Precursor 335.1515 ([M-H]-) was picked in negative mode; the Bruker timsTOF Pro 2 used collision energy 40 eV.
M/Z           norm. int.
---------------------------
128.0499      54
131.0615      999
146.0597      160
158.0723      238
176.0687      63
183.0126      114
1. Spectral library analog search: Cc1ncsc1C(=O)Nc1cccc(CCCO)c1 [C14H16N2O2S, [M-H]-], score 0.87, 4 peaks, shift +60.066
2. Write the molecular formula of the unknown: C19H20N4O2
3. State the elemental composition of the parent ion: C19H19N4O2-
4. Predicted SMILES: O=C(Nc1cnn(-c2ccccc2)c1)NC(CCO)c1ccccc1
